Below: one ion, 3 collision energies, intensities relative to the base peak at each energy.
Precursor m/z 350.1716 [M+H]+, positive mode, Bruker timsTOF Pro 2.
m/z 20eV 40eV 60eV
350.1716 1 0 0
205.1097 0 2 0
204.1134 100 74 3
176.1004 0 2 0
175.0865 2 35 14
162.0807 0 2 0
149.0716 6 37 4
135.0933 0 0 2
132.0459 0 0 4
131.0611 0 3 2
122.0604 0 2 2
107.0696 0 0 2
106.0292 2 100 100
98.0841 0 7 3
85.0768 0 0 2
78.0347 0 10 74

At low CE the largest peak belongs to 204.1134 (C11H14N3O+); by high CE, 106.0292 (C6H4NO+) is largest.
Exercise: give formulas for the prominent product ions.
204.1134 C11H14N3O+, 175.0865 C10H11N2O+, 149.0716 C8H9N2O+, 106.0292 C6H4NO+, 78.0347 C5H4N+
What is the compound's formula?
C18H19N7O
Annotation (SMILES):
O=C(c1cccnc1)N1CCN(Cc2nnnn2-c2ccccc2)CC1
